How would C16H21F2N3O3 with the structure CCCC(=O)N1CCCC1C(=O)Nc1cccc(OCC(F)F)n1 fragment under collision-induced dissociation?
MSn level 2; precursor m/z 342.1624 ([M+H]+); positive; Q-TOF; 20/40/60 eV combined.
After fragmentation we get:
{70.0660, 96%} "C4H8N+"
{140.1075, 100%} "C8H14NO+"
{168.1023, 43%} "C9H14NO2+"
{175.0683, 2%} "C7H9F2N2O+"
{272.1214, 3%} "C12H16F2N3O2+"
{324.1530, 3%} "C16H20F2N3O2+"
{342.1633, 10%} "C16H22F2N3O3+"
